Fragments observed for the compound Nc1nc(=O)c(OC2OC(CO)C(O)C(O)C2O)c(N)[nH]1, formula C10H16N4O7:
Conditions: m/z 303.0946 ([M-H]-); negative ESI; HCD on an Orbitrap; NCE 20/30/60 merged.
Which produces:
# m/z | RA (%) | annotation
41.998 | 3 | CNO-
81.009 | 3 | 
97.004 | 2 | 
98.012 | 3 | 
99.020 | 21 | 
140.034 | 14 | C4H4N4O2-
141.041 | 100 | C4H5N4O2-
303.095 | 43 | C10H15N4O7-
